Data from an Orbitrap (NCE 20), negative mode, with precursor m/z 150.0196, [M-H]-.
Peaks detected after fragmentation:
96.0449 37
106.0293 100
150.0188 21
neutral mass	151.0269
candidate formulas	C7H5NO3 (-0.4 ppm), C5H7F2NS (+1.0 ppm)
formula	C7H5NO3
fragments	106.0293 C6H4NO-
class	Organoheterocyclic compounds > Furopyrroles
smiles	O=C(O)c1cc2occc2[nH]1
